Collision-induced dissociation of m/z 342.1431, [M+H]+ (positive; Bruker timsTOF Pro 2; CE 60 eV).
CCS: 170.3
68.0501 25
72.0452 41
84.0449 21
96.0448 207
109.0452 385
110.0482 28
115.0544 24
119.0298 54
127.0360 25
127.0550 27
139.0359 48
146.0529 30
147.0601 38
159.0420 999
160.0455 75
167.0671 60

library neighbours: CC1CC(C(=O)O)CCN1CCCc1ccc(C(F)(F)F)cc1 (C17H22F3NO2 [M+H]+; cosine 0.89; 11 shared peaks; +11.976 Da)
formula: C16H18F3N3O2
fragments: 167.0671 C10H9F2+; 159.0420 C8H6F3+; 139.0359 C8H5F2+; 109.0452 C7H6F+; 96.0448 C5H6NO+
smiles: Cc1cc(CNC(=O)NC(C)Cc2ccc(C(F)(F)F)cc2)on1
